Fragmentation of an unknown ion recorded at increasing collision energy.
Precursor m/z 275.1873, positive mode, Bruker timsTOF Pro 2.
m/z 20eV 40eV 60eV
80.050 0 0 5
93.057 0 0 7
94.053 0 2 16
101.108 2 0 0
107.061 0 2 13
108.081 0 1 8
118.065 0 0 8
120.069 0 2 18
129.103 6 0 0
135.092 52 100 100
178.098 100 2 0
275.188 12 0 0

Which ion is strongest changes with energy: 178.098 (C9H12N3O+) at the low end, 135.092 (C8H11N2+) at the high end.
How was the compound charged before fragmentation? [M+H]+. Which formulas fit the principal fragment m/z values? 178.098 C9H12N3O+, 135.092 C8H11N2+, 120.069 C7H8N2+, 107.061 C6H7N2+, 94.053 C5H6N2+. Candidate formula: C15H22N4O. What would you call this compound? 1-({5H,6H,7H,8H-imidazo[1,2-a]pyridin-2-yl}methyl)-3,3-bis(prop-2-en-1-yl)urea. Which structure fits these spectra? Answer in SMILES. C=CCN(CC=C)C(=O)NCc1cn2c(n1)CCCC2.
